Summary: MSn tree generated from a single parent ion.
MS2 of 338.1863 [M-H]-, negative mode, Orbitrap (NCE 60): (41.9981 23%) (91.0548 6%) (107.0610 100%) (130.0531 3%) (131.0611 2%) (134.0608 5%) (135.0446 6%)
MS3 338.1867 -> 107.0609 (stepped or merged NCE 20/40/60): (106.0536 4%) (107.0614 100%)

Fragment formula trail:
C20H24N3O2- -(C14H17NO2)-> C6H7N2-
formula	C20H25N3O2
smiles	Cc1ccc(C(=O)NCCCCCC(=O)Nc2ccccc2N)cc1
